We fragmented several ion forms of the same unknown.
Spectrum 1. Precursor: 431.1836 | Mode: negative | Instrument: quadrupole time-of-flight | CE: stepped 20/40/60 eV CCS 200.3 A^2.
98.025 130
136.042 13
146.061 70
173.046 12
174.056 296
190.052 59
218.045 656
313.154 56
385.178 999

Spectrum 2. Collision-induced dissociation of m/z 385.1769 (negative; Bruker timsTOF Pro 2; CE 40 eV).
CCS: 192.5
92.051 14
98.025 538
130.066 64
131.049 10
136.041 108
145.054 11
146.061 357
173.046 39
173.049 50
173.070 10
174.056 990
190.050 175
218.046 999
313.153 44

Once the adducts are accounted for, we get 386.1854 from 431.1836 as [M+HCOO]-, 386.1842 from 385.1769 as [M-H]-.
Identify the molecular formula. C21H26N2O5
Determine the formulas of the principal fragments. from the [M-H]- precursor, 218.046 C11H8NO4-, 190.050 C10H8NO3-, 174.056 C10H8NO2-, 146.061 C9H8NO-, 98.025 C4H4NO2-
Can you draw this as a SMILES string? CC(OC(=O)c1cccc(N2C(=O)CCC2=O)c1)C(=O)NCC1CCCCC1
